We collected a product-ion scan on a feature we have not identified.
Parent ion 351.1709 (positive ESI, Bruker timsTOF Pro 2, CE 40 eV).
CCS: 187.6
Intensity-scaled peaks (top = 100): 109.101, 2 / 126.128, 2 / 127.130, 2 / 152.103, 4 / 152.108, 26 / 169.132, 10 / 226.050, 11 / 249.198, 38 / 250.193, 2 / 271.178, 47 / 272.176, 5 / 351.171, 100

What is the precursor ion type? [M+Na]+. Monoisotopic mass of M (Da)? 328.1821. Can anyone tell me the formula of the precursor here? C16H28N2NaO3S+. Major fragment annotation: 271.178 C15H24N2NaO+; 249.198 C15H25N2O+; 152.108 C9H14NO+. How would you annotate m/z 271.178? C15H24N2NaO+. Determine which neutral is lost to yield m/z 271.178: CH4O2S. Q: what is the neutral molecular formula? C16H28N2O3S. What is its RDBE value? 4. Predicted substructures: urea, pyrrolidine. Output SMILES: CS(=O)(=O)C1CCCC(NC(=O)N2CC3CCCCC3C2)C1. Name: N-(3-methanesulfonylcyclohexyl)-octahydro-1H-isoindole-2-carboxamide.
